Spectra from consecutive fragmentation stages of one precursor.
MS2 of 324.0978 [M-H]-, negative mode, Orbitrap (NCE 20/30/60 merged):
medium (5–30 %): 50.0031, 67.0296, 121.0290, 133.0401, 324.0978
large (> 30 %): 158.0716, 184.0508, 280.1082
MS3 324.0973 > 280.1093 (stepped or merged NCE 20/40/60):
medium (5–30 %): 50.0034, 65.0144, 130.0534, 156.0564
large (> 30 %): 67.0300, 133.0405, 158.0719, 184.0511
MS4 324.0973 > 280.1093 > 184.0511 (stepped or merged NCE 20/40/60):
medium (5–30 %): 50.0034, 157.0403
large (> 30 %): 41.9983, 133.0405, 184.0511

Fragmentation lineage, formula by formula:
C17H14N3O4- -(CO2)-> C16H14N3O2- -(C6H8O)-> C10H6N3O-
- From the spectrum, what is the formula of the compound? C17H15N3O4
- Proposed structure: Cc1ccc(CC(=O)Nc2cccc(-n3ccc(C(=O)O)n3)c2)o1
